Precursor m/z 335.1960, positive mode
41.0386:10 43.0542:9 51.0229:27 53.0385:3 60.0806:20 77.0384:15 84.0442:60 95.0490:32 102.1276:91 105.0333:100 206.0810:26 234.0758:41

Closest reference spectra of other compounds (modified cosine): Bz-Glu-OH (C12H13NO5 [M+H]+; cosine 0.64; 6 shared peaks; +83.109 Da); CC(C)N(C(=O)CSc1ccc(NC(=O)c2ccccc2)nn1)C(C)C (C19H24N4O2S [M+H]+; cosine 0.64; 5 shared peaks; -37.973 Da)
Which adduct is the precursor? [M+H]+
Anyone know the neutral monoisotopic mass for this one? 334.1893
Candidate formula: C18H26N2O4
Ion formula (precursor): C18H27N2O4+
Compute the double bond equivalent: 7
Name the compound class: Carboxylic acids and derivatives / Amino acids, peptides, and analogues
Which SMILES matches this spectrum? CCCN(CCC)C(=O)C(CCC(=O)O)NC(=O)c1ccccc1
Compound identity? proglumide
Instrument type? Orbitrap ID-X, MSn scans merged into one pseudo-MS2
CE: NCE 15/20/40/60 merged
